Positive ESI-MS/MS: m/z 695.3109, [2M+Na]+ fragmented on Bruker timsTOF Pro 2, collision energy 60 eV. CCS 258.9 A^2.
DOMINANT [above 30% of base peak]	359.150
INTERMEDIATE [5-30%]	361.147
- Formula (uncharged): C18H25ClN2O2
- IHD? 7
